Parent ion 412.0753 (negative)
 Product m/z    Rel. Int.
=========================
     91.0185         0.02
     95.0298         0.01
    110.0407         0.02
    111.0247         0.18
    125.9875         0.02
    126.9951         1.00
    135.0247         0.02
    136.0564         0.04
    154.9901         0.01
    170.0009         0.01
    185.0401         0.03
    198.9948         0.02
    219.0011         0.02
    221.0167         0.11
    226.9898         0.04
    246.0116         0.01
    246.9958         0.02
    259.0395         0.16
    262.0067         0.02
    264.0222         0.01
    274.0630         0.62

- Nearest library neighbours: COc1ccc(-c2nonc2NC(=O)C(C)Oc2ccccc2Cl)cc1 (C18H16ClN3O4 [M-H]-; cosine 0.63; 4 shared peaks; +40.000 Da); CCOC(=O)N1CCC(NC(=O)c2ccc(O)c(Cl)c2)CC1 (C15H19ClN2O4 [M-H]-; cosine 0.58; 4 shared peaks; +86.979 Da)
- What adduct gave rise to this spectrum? [M-H]-
- Mass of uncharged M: 413.0830
- Formulas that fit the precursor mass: C22H17ClFNO4 (-1.1 ppm), C13H24N3O6PS2 (-4.4 ppm), C14H24Cl2F3NO3S (+4.8 ppm); 119 CHNOPSFCl formulas within 5 ppm
- Elemental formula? C22H17ClFNO4
- Note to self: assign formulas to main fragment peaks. 274.0630 C15H13ClNO2-; 226.9898 C13H4ClO2-; 126.9951 C6H4ClO-; 111.0247 C6H4FO-
- Is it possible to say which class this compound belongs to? Benzoic acids and derivatives
- What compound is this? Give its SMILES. CC(NC(=O)c1cc(Cl)ccc1Oc1ccc(F)cc1)c1ccc(C(=O)O)cc1
- Which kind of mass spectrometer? Orbitrap ID-X
- CE: NCE 60%
